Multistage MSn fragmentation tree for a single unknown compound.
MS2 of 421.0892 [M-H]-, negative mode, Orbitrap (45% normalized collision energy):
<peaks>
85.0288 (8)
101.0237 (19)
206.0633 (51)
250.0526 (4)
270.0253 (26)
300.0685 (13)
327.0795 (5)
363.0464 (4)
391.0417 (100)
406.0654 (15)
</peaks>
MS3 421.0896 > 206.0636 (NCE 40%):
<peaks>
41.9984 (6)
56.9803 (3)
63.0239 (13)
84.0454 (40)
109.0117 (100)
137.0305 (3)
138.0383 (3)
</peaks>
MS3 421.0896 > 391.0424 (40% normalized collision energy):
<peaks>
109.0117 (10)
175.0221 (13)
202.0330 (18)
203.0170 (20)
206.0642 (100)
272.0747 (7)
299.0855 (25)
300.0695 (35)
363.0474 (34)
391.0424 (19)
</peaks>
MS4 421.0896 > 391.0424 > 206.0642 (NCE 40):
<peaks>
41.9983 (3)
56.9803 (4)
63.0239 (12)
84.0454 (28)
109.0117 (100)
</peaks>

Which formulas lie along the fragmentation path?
C19H21N2O5S2- -(C8H9NO4S)-> C11H12NOS-
C19H21N2O5S2- -(C2H6)-> C17H15N2O5S2- -(C6H3NO4S)-> C11H12NOS-
- Give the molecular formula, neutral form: C19H22N2O5S2
- Identify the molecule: 5-CYCLOPROPANECARBONYL-N-(3,4-DIMETHOXYPHENYL)-4H,5H,6H,7H-THIENO[3,2-C]PYRIDINE-2-SULFONAMIDE
- Annotated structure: COc1ccc(NS(=O)(=O)c2cc3c(s2)CCN(C(=O)C2CC2)C3)cc1OC
